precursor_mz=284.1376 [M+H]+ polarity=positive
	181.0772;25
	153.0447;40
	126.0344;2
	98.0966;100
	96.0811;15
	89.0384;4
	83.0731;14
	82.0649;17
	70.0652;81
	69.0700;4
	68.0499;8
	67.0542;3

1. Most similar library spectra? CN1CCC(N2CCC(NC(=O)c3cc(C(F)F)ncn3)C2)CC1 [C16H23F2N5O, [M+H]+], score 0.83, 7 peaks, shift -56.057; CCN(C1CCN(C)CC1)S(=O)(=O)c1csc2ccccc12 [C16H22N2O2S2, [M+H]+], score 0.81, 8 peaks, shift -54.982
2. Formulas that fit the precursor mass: C9H22FN5S2 (+0.9 ppm), C14H16F3N3 (+2.4 ppm), C13H21ClF3N (-4.0 ppm), C11H17N5O4 (+8.0 ppm); 21 CHNOPSFCl formulas within 10 ppm
3. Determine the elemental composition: C14H16F3N3
4. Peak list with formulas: 181.0772 C12H9N2+; 98.0966 C6H12N+; 96.0811 C6H10N+; 83.0731 C5H9N+; 82.0649 C5H8N+; 70.0652 C4H8N+; 69.0700 C5H9+; 68.0499 C4H6N+
5. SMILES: CN1CCC(Nc2cc(C#N)ccc2C(F)(F)F)CC1
6. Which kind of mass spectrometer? Bruker timsTOF Pro 2
7. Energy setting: 60 eV
8. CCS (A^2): 162.8
